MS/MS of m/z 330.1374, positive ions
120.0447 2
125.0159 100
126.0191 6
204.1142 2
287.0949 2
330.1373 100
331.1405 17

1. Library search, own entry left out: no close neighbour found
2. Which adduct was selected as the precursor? [M+H]+
3. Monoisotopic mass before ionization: 329.1295
4. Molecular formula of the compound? C18H20ClN3O
5. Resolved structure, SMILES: Cc1cnccc1C(=O)N1CCN(Cc2ccc(Cl)cc2)CC1
6. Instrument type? Bruker timsTOF Pro 2
7. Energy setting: 20 eV
8. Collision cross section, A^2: 186.4
